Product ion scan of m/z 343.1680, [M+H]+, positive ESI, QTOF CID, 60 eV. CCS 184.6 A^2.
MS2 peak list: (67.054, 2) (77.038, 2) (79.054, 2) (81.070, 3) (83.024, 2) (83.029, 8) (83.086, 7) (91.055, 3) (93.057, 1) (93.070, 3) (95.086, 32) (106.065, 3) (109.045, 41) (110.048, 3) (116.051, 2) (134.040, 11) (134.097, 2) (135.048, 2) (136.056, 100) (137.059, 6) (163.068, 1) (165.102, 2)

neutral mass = 342.1604
precursor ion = C17H20FN6O+
fragments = 109.045 C7H6F+; 93.070 C7H9+; 83.086 C6H11+
diagnostic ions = 109.045 = fluorobenzyl, 77.038 = phenyl
formula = C17H19FN6O
rdbe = 11
groups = benzene ring, aryl fluoride
smiles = c1cc(F)c(C)cc1-c1nnn(Cc2noc(C3CCCCC3)n2)n1
